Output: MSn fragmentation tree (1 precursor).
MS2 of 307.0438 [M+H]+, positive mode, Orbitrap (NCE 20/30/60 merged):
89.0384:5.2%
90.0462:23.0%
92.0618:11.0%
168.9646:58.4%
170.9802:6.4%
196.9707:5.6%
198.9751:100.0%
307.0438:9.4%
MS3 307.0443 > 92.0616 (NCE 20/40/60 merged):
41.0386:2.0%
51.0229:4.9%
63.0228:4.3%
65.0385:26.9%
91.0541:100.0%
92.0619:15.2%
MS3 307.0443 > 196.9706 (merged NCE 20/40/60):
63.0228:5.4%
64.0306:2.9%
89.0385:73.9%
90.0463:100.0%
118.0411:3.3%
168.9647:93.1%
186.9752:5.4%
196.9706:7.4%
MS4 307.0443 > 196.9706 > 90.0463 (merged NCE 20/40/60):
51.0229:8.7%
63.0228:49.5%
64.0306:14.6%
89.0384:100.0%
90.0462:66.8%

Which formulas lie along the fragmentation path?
C14H16BrN2O+ -(C7H8BrN2O)-> C7H8+
Formula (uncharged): C14H15BrN2O
Annotation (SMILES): C(NCc1ccncc1)c1cc(Br)ccc1OC
